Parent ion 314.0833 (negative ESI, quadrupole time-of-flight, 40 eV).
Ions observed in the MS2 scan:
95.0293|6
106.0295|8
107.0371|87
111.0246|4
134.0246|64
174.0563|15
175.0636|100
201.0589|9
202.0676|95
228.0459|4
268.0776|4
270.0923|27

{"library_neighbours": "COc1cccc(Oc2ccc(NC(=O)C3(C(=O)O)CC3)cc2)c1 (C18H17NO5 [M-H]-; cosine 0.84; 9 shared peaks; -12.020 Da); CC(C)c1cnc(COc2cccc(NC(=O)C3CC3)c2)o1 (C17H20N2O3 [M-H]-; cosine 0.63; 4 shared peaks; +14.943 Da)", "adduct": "[M-H]-", "neutral_mass": "315.0907", "candidate_formulas": "C14H19Cl2N3O (+0.2 ppm), C17H14FNO4 (-0.3 ppm), C10H14FN7O2S (-2.5 ppm), C10H19F2N3O2S2 (+6.0 ppm); 52 CHNOPSFCl formulas within 10 ppm", "formula": "C17H14FNO4", "precursor_ion": "C17H13FNO4-", "fragments": "270.0923 C16H13FNO2-; 202.0676 C12H9FNO-; 175.0636 C10H9NO2-; 174.0563 C10H8NO2-; 134.0246 C7H4NO2-", "rdbe": "11", "smiles": "O=C(O)C1(C(=O)Nc2ccc(Oc3cccc(F)c3)cc2)CC1"}
